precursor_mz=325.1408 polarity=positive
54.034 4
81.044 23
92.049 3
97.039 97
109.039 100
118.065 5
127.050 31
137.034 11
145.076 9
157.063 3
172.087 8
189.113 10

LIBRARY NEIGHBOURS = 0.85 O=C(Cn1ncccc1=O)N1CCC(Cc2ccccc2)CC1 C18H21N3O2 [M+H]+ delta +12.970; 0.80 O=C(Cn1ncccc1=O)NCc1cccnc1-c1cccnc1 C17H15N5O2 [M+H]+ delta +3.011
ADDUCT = [M+H]+
FORMULA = C16H16N6O2
FRAGMENTS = 109.039 C5H5N2O+; 97.039 C4H5N2O+; 81.044 C4H5N2+
RDBE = 12
GROUPS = amide; pyridine; pyrazole
SMILES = Cn1nccc1-c1cncc(CNC(=O)Cn2ncccc2=O)c1
INSTRUMENT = Orbitrap ID-X
COLLISION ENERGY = NCE 60
